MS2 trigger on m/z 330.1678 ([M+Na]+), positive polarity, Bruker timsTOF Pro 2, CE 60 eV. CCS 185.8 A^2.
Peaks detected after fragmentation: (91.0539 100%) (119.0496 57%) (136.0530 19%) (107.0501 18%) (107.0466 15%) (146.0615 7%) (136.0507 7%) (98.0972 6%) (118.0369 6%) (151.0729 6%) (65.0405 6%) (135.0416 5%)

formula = C17H25NO4
groups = amide, methoxy, benzene ring
smiles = COCC(=O)NC(C)c1ccc(OC2CCCC2)c(OC)c1
